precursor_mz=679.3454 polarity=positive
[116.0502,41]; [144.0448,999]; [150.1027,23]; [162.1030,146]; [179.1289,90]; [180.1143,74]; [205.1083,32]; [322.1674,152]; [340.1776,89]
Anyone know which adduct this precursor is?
[2M+H]+
What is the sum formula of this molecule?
C18H21N5O2
Which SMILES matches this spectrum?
Cn1cnnc1C1CC(O)C(CNC(=O)c2cc3ccccn3c2)C1
Structure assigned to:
N-{[(1R,2R,4S)-2-hydroxy-4-(4-methyl-4H-1,2,4-triazol-3-yl)cyclopentyl]methyl}indolizine-2-carboxamide
MS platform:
Bruker timsTOF Pro 2
Collision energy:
60 eV
Collision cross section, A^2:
248.7
